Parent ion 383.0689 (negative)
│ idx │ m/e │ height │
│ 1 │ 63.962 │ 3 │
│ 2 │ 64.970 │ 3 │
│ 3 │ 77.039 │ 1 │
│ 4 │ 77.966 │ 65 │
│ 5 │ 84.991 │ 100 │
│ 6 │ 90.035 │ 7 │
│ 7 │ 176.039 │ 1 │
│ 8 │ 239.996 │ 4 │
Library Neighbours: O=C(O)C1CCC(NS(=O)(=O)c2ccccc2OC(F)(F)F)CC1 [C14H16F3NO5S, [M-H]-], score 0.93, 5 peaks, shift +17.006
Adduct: [M-H]-
Neutral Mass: 384.0755
Candidate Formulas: C17H15F3N2O3S (+1.6 ppm), C28H10F2 (+2.9 ppm), C10H16ClF2N8O2P (-7.5 ppm); 198 CHNOPSFCl formulas within 10 ppm
Formula: C17H15F3N2O3S
Smiles: [nH]1cc(CCNS(=O)(=O)c2ccccc2OC(F)(F)F)c2ccccc12
Instrument: Bruker timsTOF Pro 2
Collision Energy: 60 eV
Ccs: 182.2
